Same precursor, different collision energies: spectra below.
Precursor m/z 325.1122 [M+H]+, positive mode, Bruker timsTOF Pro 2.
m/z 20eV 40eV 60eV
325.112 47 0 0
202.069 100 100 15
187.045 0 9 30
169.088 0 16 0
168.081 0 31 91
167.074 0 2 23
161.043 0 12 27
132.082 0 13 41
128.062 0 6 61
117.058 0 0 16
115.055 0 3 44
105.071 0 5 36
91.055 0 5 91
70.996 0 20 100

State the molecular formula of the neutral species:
C17H16N4OS
Canonical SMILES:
O=C(NCc1csc(CCc2ccccc2)n1)c1cnccn1
